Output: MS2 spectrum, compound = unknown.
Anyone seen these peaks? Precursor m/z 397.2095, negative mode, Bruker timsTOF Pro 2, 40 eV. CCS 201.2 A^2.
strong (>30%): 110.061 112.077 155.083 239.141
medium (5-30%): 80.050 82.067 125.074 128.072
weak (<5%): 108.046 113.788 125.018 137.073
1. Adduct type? [M+HCOO]-
2. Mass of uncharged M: 352.2111
3. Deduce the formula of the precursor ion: C18H29N4O6-
4. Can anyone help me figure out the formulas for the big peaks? 239.141 C12H19N2O3-; 155.083 C7H11N2O2-; 128.072 C6H10NO2-; 112.077 C6H10NO-; 110.061 C6H8NO-; 82.067 C5H8N-; 80.050 C5H6N-
5. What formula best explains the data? C17H28N4O4
6. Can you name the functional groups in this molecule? urea
7. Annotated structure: N(C(=O)NC(c1nc(C(C)C)no1)C1CCOCC1)C1CCOC1C
